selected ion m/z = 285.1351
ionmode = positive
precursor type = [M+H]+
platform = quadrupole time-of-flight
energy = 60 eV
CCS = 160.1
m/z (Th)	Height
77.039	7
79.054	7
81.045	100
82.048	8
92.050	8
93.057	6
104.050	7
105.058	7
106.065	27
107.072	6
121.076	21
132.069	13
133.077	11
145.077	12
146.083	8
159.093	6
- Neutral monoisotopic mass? 284.1273
- Best-matching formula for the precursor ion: C15H17N4O2+
- Determine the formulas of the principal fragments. 145.077 C9H9N2+; 132.069 C8H8N2+; 121.076 C7H9N2+; 106.065 C7H8N+; 81.045 C4H5N2+
- Note: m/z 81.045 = C4H5N2+
- Determine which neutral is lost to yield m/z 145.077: C6H8N2O2
- Can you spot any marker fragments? 77.039 = phenyl
- Which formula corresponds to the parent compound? C15H16N4O2
- RDB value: 10
- Annotated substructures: amide, lactam, benzene ring, pyrazole
- SMILES: O=C(Cn1cccn1)Nc1cccc(N2CCCC2=O)c1
